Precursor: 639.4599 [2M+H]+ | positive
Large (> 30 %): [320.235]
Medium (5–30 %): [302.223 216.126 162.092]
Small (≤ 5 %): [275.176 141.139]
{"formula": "C18H29N3O2", "fragments": "320.235 C18H30N3O2+; 302.223 C18H28N3O+; 275.176 C16H23N2O2+; 162.092 C10H12NO+", "smiles": "CN(C)Cc1ccc(C(=O)N2CCN(CC(C)(C)O)CC2)cc1", "name": "1-(4-{4-[(dimethylamino)methyl]benzoyl}piperazin-1-yl)-2-methylpropan-2-ol", "instrument": "Bruker timsTOF Pro 2", "collision_energy": "stepped 20/40/60 eV", "ccs": "274.7"}
